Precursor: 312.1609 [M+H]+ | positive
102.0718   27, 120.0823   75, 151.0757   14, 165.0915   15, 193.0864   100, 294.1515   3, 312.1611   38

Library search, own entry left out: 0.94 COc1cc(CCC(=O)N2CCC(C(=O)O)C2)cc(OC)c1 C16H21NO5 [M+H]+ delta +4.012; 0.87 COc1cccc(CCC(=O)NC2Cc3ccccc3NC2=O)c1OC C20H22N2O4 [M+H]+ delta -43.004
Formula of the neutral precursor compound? C16H22FNO4
How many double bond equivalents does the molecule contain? 6
Substructures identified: amide; alcohol; methoxy; benzene ring; pyrrolidine
Annotated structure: COc1cc(CCC(=O)N2CC(F)CC2CO)cc(OC)c1
Instrument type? Bruker timsTOF Pro 2
CE: 20 eV
Collision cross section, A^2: 164.5
